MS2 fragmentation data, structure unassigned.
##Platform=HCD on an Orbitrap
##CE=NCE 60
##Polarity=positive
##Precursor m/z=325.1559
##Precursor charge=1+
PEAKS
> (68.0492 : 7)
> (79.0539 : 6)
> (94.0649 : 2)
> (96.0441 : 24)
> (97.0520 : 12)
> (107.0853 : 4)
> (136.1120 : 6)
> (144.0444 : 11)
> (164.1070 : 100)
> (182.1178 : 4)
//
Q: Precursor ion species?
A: [M+H]+
Q: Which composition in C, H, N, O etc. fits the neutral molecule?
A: C19H20N2O3
Q: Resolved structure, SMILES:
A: O=C(OC1CC2CC3CC(C1)N2CC3=O)c1c[nH]c2ccccc12
Q: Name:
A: dolasetron
